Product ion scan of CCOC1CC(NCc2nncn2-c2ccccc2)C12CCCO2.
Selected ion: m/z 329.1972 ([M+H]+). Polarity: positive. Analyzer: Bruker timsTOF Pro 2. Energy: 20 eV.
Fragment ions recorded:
strong (>30%): 138.0923 [C8H12NO+] 146.0721 [C8H8N3+] 184.1340 [C10H18NO2+] 329.1979 [C18H25N4O2+]
medium (5-30%): 94.0657 [C6H8N+] 109.0656 [C7H9O+] 127.0763 [C7H11O2+] 175.0990 [C9H11N4+] 265.1456 [C16H17N4+] 283.1564 [C16H19N4O+]
weak (<5%): 111.0815 [C7H11O+] 120.0815 [C8H10N+] 129.0920 [C7H13O2+] 140.1081 [C8H14NO+] 155.1076 [C9H15O2+]
